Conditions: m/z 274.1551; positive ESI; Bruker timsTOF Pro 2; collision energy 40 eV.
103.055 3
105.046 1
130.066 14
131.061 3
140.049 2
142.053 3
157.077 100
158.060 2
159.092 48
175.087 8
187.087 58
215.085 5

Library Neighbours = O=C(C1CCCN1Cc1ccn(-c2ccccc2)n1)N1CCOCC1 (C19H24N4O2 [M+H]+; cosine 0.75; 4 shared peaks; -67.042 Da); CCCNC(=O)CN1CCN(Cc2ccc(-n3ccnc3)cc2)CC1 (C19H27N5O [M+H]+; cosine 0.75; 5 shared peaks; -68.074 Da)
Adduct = [M+H]+
Neutral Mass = 273.1477
Candidate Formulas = C15H19N3O2 (+0.4 ppm), C7H21ClFN7O (-0.7 ppm), C13H24NO3P (-5.7 ppm); 13 CHNOPSFCl formulas within 10 ppm
Formula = C15H19N3O2
Rdbe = 8
Groups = amide; nitrile; pyridine
Smiles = CC(C)NC(=O)Cn1cc2c(c(C#N)c1=O)CCCC2
Name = 2-(4-cyano-3-oxo-2,3,5,6,7,8-hexahydroisoquinolin-2-yl)-N-(propan-2-yl)acetamide
